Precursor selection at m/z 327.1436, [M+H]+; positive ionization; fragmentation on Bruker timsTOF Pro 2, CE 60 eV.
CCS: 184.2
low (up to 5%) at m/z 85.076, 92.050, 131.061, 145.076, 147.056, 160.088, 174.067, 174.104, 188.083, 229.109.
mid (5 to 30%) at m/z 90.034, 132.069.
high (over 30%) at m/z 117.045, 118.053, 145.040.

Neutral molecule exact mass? 326.1354. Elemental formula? C15H17F3N4O. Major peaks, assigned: 174.067 C9H8N3O+, 145.040 C8H5N2O+, 118.053 C7H6N2+, 117.045 C7H5N2+. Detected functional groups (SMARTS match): amide, tertiary amine, benzene ring, piperazine, imidazole, trifluoromethyl. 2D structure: CC(N1CCN(C(=O)c2ccc3[nH]cnc3c2)CC1)C(F)(F)F.
